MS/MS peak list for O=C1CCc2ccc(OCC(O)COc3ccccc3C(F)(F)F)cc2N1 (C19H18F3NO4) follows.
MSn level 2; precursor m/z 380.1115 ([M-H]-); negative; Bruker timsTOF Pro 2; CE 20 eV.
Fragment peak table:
mass_to_charge:161.0217; y:100.0 | mass_to_charge:162.0555; y:17.7 | mass_to_charge:162.0794; y:3.6 | mass_to_charge:380.1135; y:3.5 | mass_to_charge:162.0655; y:2.2
CCS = 181.5
